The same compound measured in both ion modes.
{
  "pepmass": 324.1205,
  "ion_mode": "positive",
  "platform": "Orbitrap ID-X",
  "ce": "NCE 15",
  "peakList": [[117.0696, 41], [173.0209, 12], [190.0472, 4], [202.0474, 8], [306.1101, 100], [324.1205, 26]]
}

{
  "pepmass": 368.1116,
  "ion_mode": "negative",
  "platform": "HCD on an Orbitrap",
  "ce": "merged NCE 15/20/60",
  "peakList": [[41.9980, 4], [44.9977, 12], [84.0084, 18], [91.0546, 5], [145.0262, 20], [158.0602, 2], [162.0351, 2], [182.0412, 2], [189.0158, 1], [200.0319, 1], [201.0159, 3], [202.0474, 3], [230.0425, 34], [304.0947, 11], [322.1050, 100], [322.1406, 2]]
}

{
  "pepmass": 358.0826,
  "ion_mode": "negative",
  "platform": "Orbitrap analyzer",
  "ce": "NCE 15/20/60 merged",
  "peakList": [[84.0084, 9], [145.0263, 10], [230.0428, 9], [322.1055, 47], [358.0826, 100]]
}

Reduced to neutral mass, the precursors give 323.1132 from 324.1205 as [M+H]+; 323.1134 from 368.1116 as [M+HCOO]-; 323.1132 from 358.0826 as [M+Cl]-.
1. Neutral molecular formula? C17H16F3NO2
2. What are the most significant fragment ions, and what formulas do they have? from the [M+HCOO]- precursor, 322.1050 C17H15F3NO2-, 304.0947 C17H13F3NO-, 84.0084 C3H2NO2-, 41.9980 CNO-
3. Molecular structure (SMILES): O=C(NCC(O)Cc1ccccc1)c1cccc(C(F)(F)F)c1
